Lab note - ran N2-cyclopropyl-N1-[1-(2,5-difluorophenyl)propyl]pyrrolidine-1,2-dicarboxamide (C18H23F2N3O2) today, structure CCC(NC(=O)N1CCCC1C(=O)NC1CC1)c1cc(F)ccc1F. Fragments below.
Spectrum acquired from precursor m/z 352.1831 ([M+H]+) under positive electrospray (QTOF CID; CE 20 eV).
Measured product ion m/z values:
productMz: [155.1186,267.1316,295.1260,70.0668,181.0983]
ab: [100,20,10,10,5]
